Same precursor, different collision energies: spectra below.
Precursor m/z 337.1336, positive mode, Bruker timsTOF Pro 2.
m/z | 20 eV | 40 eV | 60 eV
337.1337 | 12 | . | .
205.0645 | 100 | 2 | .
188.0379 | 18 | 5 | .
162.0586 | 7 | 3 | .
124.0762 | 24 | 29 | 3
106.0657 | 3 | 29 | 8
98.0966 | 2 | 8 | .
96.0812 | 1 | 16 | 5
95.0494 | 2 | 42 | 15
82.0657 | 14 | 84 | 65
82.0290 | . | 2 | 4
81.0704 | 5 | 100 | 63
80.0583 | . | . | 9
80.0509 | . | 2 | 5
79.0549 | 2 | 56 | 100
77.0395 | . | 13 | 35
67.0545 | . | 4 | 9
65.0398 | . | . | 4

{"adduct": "[M+H]+", "formula": "C15H20N4O3S", "smiles": "Cc1ccc(-c2noc(N3CCC(CS(N)(=O)=O)CC3)n2)cc1"}
